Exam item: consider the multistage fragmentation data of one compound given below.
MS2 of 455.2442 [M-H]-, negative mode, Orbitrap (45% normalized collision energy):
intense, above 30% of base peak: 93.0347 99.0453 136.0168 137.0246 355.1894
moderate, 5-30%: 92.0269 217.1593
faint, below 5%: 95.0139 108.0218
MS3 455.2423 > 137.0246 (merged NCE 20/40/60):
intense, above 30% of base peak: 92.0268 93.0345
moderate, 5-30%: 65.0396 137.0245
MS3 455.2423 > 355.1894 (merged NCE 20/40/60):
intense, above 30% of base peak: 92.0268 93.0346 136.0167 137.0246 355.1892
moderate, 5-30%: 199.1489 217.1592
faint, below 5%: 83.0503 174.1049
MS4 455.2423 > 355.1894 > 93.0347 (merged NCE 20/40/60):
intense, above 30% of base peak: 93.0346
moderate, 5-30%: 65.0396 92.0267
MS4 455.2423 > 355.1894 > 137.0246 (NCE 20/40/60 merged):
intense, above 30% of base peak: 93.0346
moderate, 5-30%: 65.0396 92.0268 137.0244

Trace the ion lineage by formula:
C27H35O6- -(C20H30O3)-> C7H5O3-
C27H35O6- -(C5H8O2)-> C22H27O4- -(C16H22O3)-> C6H5O-
C27H35O6- -(C5H8O2)-> C22H27O4- -(C15H22O)-> C7H5O3-
Q: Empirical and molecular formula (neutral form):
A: C27H36O6
Q: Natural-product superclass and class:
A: Terpenoids / Sesquiterpenoids
Q: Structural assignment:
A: O(C(=O)c1ccc(O)cc1)C1CC(C)=CC(OC(=O)C(C)=CC)C2(C)CCC(O)(C(C)C)C12
Q: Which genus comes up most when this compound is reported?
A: Ferula
